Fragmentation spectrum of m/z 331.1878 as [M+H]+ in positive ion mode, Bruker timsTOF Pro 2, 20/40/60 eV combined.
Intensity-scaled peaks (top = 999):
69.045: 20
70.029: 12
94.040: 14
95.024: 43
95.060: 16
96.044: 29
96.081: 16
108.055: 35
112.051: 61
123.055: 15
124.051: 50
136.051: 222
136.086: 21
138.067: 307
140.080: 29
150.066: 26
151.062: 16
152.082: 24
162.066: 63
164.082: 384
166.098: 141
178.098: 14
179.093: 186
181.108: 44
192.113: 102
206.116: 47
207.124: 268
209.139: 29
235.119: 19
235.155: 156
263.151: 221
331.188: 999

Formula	C16H22N6O2
Groups	amide, piperazine, imidazole, pyrimidine
Smiles	N1(C(=O)C(C)n2ccnc2)CCN(c2nccc(OCC)n2)CC1
